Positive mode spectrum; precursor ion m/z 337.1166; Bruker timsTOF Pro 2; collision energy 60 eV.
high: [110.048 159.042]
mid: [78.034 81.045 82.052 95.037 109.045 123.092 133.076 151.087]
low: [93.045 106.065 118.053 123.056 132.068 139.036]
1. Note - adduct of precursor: [M+H]+
2. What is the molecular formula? C17H15F3N2O2
3. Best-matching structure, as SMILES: CC1CN(C(=O)Cc2ccc(C(F)(F)F)cc2)c2cccnc2O1
